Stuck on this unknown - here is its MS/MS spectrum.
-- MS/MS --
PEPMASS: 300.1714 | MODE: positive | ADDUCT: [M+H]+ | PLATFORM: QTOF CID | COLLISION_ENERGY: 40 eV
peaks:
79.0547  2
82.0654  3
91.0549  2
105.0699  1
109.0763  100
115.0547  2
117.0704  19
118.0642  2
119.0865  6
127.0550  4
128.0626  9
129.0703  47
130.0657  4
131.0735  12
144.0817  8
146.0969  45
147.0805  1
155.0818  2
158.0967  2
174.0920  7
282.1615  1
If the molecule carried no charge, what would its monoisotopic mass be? 299.1634
Write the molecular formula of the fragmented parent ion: C17H22N3O2+
For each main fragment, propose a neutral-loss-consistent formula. 146.0969 C10H12N+, 129.0703 C10H9+, 109.0763 C6H9N2+
Propose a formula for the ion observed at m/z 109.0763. C6H9N2+
Product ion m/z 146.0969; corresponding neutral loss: C7H10N2O2
Identify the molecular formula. C17H21N3O2
Calculate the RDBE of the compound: 9
Functional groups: amide; alcohol; benzene ring; pyrazole
Compound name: 2-(3,5-dimethyl-1H-pyrazol-1-yl)-1-[1-(hydroxymethyl)-1,2,3,4-tetrahydroisoquinolin-2-yl]ethan-1-one
Proposed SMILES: c1(C)cc(C)n(CC(=O)N2CCc3ccccc3C2CO)n1
